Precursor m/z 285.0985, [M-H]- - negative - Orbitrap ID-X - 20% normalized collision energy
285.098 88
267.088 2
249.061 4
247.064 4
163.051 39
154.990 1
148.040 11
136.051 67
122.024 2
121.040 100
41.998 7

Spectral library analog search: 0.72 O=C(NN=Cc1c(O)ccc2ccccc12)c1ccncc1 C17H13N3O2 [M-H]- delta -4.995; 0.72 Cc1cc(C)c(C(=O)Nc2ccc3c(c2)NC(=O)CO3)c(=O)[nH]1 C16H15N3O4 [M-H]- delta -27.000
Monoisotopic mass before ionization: 286.1066
Which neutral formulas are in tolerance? C10H18F3N2O2P (-0.1 ppm), C11H18ClF3N2O (-0.7 ppm), C10H19FO8 (-2.2 ppm), C14H14N4O3 (-2.8 ppm); 16 CHNOPSFCl formulas within 5 ppm
Molecular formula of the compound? C14H14N4O3
Determine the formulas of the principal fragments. 163.051 C8H7N2O2-; 136.051 C6H6N3O-; 121.040 C6H5N2O-
Proposed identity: Pyridoxal isonicotinoyl hydrazone
Q: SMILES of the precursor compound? Cc1ncc(CO)c(C=NNC(=O)c2ccncc2)c1O
